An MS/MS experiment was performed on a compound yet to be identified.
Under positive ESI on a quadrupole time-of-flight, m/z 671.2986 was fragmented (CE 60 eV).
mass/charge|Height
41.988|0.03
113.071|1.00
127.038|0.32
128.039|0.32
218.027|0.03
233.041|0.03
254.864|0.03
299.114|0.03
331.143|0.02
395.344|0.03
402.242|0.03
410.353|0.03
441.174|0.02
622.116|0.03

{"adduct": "[2M+H]+", "neutral_mass": "335.1445", "formula": "C17H19F2N3O2", "groups": "urea; benzene ring; aryl fluoride", "smiles": "c1c(F)ccc(C2(NC(=O)NCc3cc(C)on3)CCCC2)c1F"}
